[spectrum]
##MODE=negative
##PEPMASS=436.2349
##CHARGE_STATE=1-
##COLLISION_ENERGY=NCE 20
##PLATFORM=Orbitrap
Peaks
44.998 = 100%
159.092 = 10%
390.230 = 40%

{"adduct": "[M+HCOO]-", "formula": "C23H29N5O", "groups": "nitrile; urea; benzene ring; pyrazole", "smiles": "C(=O)(Nc1ccc(C(C)(C)C#N)cc1)NC1CCCc2cn(C3CCCC3)nc21"}
